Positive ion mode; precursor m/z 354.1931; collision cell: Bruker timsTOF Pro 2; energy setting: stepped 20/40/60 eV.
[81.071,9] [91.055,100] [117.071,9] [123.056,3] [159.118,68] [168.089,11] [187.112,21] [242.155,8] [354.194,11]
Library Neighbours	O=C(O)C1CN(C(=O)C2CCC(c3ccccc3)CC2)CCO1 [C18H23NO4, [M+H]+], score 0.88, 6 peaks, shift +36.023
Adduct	[M+H]+
Formula	C19H23N5O2
Smiles	NC(=O)c1cn(C2CN(C(=O)C3CCC(c4ccccc4)CC3)C2)nn1
